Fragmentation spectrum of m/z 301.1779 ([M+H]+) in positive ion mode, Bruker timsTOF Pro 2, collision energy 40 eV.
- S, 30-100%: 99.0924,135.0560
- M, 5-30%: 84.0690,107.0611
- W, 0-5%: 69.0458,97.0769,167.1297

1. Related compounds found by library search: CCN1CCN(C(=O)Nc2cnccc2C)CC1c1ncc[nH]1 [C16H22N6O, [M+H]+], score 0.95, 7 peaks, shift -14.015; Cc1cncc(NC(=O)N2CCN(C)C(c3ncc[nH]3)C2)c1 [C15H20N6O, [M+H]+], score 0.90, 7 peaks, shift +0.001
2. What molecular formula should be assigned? C15H20N6O
3. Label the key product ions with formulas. 135.0560 C7H7N2O+, 107.0611 C6H7N2+, 99.0924 C5H11N2+
4. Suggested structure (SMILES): N1(C(=O)Nc2cnccc2C)CCN(C)C(c2ncc[nH]2)C1
5. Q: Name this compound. 3-(1H-imidazol-2-yl)-4-methyl-N-(4-methylpyridin-3-yl)piperazine-1-carboxamide
